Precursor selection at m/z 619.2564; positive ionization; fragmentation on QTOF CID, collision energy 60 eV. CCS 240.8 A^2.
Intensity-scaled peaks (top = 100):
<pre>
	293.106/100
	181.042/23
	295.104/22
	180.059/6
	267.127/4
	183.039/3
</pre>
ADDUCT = [2M+H]+
PRECURSOR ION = C30H41Cl2N6O4+
FORMULA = C15H20ClN3O2
GROUPS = amide, urea, benzene ring, pyrrolidine, aryl chloride
SMILES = CC(C)c1ccc(C(=O)NC2CCN(C(N)=O)C2)cc1Cl
